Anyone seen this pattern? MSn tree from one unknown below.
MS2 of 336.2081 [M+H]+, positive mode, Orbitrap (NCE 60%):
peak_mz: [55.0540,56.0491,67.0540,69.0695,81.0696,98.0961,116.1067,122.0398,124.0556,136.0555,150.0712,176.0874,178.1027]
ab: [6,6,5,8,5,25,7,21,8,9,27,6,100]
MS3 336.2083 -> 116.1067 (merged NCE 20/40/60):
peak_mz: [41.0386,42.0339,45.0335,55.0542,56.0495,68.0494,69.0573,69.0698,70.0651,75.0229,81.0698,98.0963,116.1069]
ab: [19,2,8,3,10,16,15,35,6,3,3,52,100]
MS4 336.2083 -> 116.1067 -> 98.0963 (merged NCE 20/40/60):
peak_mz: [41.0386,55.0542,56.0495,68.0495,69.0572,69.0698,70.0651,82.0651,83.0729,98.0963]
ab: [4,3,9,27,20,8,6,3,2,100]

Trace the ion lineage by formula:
C18H27FN3O2+ -(C12H13FN2O)-> C6H14NO+ -(H2O)-> C6H12N+
1. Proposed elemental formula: C18H26FN3O2
2. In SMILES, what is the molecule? CC(O)C1CCN(C(=O)NC2CCCN(c3ccccc3F)C2)C1
